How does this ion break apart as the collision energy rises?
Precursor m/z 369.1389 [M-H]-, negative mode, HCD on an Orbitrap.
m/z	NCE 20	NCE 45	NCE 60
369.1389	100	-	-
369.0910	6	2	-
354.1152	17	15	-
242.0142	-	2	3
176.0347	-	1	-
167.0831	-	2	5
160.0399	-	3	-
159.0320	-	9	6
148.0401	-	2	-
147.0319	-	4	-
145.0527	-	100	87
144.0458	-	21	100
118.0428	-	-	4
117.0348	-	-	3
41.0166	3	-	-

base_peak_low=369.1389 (C19H21N4O2S-); base_peak_high=144.0458 (C9H6NO-)
Fragments	354.1152 C18H18N4O2S-; 144.0458 C9H6NO-
Formula	C19H22N4O2S
Smiles	COc1ccc2[nH]cc(CC(=O)NC3CCN(c4nccs4)CC3)c2c1
